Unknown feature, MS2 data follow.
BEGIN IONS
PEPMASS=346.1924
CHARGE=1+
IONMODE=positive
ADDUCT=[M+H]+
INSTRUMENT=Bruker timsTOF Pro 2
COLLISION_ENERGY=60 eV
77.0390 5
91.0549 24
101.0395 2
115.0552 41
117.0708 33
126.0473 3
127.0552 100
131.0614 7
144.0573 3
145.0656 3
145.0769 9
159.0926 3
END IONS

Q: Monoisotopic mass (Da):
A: 345.1841
Q: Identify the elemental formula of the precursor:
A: C22H24N3O+
Q: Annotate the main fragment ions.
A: 127.0552 C10H7+, 117.0708 C9H9+, 115.0552 C9H7+
Q: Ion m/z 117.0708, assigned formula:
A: C9H9+
Q: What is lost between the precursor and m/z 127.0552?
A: C12H17N3O
Q: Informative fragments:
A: 91.0549 = benzyl/tropylium; 77.0390 = phenyl
Q: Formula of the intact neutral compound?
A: C22H23N3O
Q: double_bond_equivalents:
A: 13
Q: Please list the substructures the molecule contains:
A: amide, aniline nitrogen, nitrile, benzene ring
Q: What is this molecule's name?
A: 2-[4-(2-phenylcyclopropanecarbonyl)-1,4-diazepan-1-yl]benzonitrile
Q: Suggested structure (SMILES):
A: c1ccc(N2CCCN(C(=O)C3CC3c3ccccc3)CC2)c(C#N)c1
